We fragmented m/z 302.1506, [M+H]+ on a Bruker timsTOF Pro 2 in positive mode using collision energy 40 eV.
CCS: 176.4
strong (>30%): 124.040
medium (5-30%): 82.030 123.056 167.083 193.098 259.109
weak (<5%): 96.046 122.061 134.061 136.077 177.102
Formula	C16H19N3O3
Groups	amide, phenol, aniline nitrogen, benzene ring, piperazine
Smiles	Cc1nc(C(=O)N2CCN(c3cccc(O)c3)CC2)c(C)o1
